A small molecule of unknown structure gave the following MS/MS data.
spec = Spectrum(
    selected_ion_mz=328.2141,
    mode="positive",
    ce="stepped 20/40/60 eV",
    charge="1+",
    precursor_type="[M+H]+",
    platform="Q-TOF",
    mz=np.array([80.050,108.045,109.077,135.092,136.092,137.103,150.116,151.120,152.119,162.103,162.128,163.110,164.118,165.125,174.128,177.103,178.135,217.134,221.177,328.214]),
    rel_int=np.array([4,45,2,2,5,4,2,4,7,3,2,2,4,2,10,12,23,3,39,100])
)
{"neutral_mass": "327.2059", "precursor_ion": "C18H26N5O+", "fragments": "221.177 C12H21N4+, 178.135 C10H16N3+, 177.103 C10H13N2O+, 164.118 C9H14N3+, 152.119 C8H14N3+, 108.045 C6H6NO+, 80.050 C5H6N+", "formula": "C18H25N5O", "rdbe": "9", "groups": "amide, aniline nitrogen, piperazine, pyrimidine", "smiles": "Cc1cc(N2CCN(C(=O)c3c[nH]cc3C)CC2)nc(C(C)C)n1", "name": "4-methyl-6-[4-(4-methyl-1H-pyrrole-3-carbonyl)piperazin-1-yl]-2-(propan-2-yl)pyrimidine"}
